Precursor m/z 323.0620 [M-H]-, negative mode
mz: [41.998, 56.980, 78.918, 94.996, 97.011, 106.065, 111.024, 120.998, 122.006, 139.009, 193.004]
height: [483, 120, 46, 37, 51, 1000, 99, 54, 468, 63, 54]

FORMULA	C15H17ClN2O2S
DIAGNOSTIC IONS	41.998 = cyanate
GROUPS	methoxy, urea, benzene ring, thiophene, aryl chloride
SMILES	COC(CNC(=O)Nc1ccccc1C)c1ccc(Cl)s1
INSTRUMENT	Orbitrap ID-X
COLLISION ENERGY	60% (normalized)
